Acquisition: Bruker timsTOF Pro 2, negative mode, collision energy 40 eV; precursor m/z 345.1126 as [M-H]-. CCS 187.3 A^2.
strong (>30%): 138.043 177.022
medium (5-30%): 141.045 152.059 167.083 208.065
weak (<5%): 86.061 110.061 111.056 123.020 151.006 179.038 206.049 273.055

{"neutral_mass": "346.1197", "precursor_ion": "C17H18ClN4O2-", "fragments": "208.065 C10H11ClN3-; 177.022 C9H6ClN2-; 141.045 C9H5N2-", "formula": "C17H19ClN4O2", "rdbe": "10", "groups": "amide; benzene ring; imidazole; aryl chloride", "smiles": "CCc1nc(C(=O)N(C)C(C)c2nc3cc(Cl)ccc3[nH]2)c(C)o1", "name": "N-[1-(5-chloro-1H-1,3-benzodiazol-2-yl)ethyl]-2-ethyl-N,5-dimethyl-1,3-oxazole-4-carboxamide"}
